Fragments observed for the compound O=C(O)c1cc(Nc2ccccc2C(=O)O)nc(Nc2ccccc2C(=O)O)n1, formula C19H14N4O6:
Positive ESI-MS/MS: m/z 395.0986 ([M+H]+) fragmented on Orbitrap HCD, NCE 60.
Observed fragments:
315.088: 100 "C18H11N4O2+"
264.077: 51
146.024: 38
287.093: 34 "C17H11N4O+"
145.040: 22
214.061: 19 "C11H8N3O2+"
128.050: 11
221.071: 11
169.040: 10
171.056: 10
186.066: 9 "C10H8N3O+"
196.051: 9 "C11H6N3O+"
